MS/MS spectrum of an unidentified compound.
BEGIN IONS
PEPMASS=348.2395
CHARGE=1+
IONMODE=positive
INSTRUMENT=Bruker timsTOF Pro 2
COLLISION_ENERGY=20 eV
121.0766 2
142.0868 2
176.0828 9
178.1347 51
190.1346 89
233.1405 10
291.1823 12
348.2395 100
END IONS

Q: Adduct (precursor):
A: [M+H]+
Q: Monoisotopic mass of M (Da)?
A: 347.2321
Q: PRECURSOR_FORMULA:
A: C18H30N5O2+
Q: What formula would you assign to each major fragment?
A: 291.1823 C15H23N4O2+; 190.1346 C11H16N3+; 178.1347 C10H16N3+
Q: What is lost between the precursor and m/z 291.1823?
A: C3H7N
Q: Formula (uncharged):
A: C18H29N5O2
Q: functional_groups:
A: methoxy, tertiary amine, aniline nitrogen, urea, pyridine, piperidine, piperazine
Q: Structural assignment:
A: COC1CCCN(C(=O)NCc2ccc(N3CCN(C)CC3)nc2)C1
Q: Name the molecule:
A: 3-methoxy-N-{[6-(4-methylpiperazin-1-yl)pyridin-3-yl]methyl}piperidine-1-carboxamide
